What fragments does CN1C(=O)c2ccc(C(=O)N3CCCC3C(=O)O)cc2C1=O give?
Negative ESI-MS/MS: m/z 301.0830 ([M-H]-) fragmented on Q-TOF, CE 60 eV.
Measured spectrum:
over 30%: m/z 159.032 160.041 [C9H6NO2-] 199.052 [C11H7N2O2-]
5 to 30%: m/z 116.050 [C8H6N-] 145.016 174.055 185.032 227.045
Collision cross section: 172.9
